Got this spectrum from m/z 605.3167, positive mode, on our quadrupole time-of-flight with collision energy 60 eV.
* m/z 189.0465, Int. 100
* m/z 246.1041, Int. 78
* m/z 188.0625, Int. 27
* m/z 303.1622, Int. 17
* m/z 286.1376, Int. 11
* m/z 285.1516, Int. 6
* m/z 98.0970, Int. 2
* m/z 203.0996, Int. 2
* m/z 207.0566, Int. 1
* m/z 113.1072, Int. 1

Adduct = [2M+H]+
Neutral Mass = 302.1543
Formula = C16H19FN4O
Fragments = 246.1041 C13H13FN3O+
Groups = amide; secondary amine; benzene ring; piperazine; pyrazole; aryl fluoride
Smiles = CC1CN(C(=O)c2ccn(-c3ccccc3F)n2)CC(C)N1
